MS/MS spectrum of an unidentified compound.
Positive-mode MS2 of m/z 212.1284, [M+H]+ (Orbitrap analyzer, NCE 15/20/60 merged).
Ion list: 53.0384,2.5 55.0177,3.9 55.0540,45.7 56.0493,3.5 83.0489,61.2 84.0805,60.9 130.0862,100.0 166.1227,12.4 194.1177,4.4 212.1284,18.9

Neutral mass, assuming [M+H]+: 212.1284 - 1.0073 = 211.1211 Da.
We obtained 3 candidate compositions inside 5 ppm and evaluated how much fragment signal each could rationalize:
C11H17NO3 +1.3 ppm, 100%
C9H19F2NS +2.4 ppm, 37%
C8H18FNO4 -4.1 ppm, 0%
m/z 130.0862 cannot arise from C9H19F2NS, but from C11H17NO3 it is readily C6H12NO2+.
The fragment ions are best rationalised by C11H17NO3 (delta +1.3 ppm, RDBE 4).
Key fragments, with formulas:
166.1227 C10H16NO+, loss of formic acid (or H2O + CO) (CH2O2)
130.0862 C6H12NO2+, loss of C5H6O
84.0805 C5H10N+, loss of C6H8O3; tetrahydropyridinium (piperidine type)
83.0489 C5H7O+, loss of C6H11NO2
55.0540 C4H7+, loss of C7H11NO3
Fragment-to-structure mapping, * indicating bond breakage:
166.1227 *C1CCCCN1C(=O)C1CC1C
130.0862 *N1CCCCC1C(=O)O
84.0805 *C1CCCCN1*
83.0489 *C(=O)C1CC1C
In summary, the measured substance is CC1CC1C(=O)N1CCCCC1C(=O)O, of composition C11H17NO3.
